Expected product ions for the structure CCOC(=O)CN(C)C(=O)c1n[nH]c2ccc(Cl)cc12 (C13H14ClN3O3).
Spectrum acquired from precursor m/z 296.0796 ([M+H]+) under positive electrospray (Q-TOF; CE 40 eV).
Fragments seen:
118.0873 29 C5H12NO2+
123.0009 39
123.9958 107
151.0072 55 C7H4ClN2+
179.0014 999 C8H4ClN2O+
CCS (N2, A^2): 165.6
